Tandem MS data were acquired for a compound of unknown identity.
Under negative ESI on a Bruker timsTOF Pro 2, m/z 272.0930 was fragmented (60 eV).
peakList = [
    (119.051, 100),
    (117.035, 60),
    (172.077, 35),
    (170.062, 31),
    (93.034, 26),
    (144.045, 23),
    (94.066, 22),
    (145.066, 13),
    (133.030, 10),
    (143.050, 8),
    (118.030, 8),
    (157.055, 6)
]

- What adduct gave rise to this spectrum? [M-H]-
- Theoretical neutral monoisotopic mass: 273.1001
- Precursor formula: C15H14NO4-
- Neutral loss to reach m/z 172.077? C4H4O3
- What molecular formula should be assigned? C15H15NO4
- Anyone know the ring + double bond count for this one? 9
- Functional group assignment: carboxylic acid; amide; benzene ring; piperidine; furan
- Can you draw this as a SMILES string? O=C(O)C1CCCCN1C(=O)c1coc2ccccc12
